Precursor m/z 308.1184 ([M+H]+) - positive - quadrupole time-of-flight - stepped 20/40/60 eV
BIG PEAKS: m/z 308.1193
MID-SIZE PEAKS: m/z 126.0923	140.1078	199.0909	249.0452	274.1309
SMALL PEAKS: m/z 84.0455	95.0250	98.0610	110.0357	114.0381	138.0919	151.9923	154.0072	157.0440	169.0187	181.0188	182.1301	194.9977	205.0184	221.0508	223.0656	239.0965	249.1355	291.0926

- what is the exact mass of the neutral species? 307.1103
- Which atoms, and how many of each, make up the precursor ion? C13H18N5O2S+
- Major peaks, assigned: 291.0926 C13H15N4O2S+; 249.0452 C10H9N4O2S+; 221.0508 C9H9N4OS+; 181.0188 C6H5N4OS+; 140.1078 C8H14NO+; 126.0923 C7H12NO+; 98.0610 C5H8NO+
- m/z 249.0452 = C10H9N4O2S+
- Neutral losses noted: H3N (ammonia) to 291.0926
- Which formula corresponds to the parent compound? C13H17N5O2S
- Sum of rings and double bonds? 8
- Functional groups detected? lactam; aniline nitrogen
- What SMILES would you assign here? CCCN1CC(CNc2nnc(-c3ccon3)s2)CC1=O
